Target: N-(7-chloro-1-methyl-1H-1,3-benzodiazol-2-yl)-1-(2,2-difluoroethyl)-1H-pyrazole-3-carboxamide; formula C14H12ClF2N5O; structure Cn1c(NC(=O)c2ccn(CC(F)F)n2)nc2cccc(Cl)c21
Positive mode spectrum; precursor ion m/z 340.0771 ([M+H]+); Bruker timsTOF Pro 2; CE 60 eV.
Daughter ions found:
strong (>30%): 159.037
medium (5-30%): 95.025 [C4H3N2O+] 108.033 139.031 208.028 [C9H7ClN3O+]
weak (<5%): 84.025 173.059 193.004 [C8H4ClN3O+]
